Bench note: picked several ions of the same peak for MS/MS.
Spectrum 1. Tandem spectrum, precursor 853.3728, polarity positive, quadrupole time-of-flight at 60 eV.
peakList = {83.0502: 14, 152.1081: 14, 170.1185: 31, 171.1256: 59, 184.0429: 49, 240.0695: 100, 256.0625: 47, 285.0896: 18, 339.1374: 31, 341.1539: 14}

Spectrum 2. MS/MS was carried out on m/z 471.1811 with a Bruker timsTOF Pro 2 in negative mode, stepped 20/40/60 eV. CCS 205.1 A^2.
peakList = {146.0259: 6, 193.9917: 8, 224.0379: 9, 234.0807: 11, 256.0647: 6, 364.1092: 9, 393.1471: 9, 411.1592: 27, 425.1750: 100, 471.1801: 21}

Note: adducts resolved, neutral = 426.1828 from 853.3728 as [2M+H]+; 426.1829 from 471.1811 as [M+HCOO]-.
{"formula": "C20H30N2O6S", "fragments": "from the [2M+H]+ precursor, 339.1374 C16H23N2O4S+, 256.0625 C11H14NO4S+, 240.0695 C11H14NO3S+, 184.0429 C8H10NO2S+, 170.1185 C9H16NO2+", "smiles": "CCC(=O)NCc1cc(S(=O)(=O)N2CC(C)(C)OC3(CCOC3)C2)ccc1OC", "name": "N-{[5-({7,7-dimethyl-2,6-dioxa-9-azaspiro[4.5]decan-9-yl}sulfonyl)-2-methoxyphenyl]methyl}propanamide"}
